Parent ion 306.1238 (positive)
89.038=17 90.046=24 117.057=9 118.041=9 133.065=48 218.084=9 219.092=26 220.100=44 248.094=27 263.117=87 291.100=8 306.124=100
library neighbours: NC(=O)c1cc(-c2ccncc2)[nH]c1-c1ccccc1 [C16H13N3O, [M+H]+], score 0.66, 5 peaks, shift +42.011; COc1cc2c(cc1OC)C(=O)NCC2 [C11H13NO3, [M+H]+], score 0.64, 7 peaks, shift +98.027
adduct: [M+H]+
candidate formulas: C18H15N3O2 (+0.3 ppm), C11H15N9S (-1.9 ppm), C8H21F2N5OS2 (+3.2 ppm), C7H18ClF2N7O2 (-4.4 ppm); 19 CHNOPSFCl formulas within 5 ppm
formula: C18H15N3O2
fragments: 291.100 C17H13N3O2+; 263.117 C17H15N2O+; 248.094 C16H12N2O+; 220.100 C15H12N2+; 219.092 C15H11N2+; 218.084 C15H10N2+; 90.046 C7H6+; 89.038 C7H5+
neutral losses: CH3 (a methyl radical) to 291.100, CHNO (isocyanic acid) to 263.117
groups: amide; methoxy; benzene ring; pyrimidine
smiles: c1cc(OC)ccc1-c1ccnc(-c2ccc(C(N)=O)cc2)n1
instrument: Orbitrap ID-X, MSn scans merged into one pseudo-MS2
collision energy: stepped or merged NCE 20/40/45/60
